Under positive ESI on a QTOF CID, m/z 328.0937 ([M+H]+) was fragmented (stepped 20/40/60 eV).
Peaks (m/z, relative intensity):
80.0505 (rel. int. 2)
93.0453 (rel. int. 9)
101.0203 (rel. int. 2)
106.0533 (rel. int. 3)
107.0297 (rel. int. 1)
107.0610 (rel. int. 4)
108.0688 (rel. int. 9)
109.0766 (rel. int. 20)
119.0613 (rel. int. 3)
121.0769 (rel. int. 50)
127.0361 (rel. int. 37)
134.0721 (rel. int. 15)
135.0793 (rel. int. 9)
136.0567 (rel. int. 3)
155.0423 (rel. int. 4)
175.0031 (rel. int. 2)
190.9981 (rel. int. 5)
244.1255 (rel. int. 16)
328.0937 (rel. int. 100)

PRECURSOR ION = C14H16F2N3O2S+
FORMULA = C14H15F2N3O2S
RDBE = 8
GROUPS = sulfonamide; benzene ring
SMILES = Cc1nccnc1CCNS(=O)(=O)c1ccc(C(F)F)cc1
